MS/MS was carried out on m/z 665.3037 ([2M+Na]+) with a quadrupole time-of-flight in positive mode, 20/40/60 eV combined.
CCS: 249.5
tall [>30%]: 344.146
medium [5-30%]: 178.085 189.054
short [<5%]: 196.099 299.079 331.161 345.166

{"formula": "C17H23NO5", "fragments": "344.146 C17H23NNaO5+, 189.054 C11H9O3+, 178.085 C8H13NNaO2+", "smiles": "c1(CC(=O)N(CCC(=O)O)C2CCOCC2)ccc(OC)cc1"}
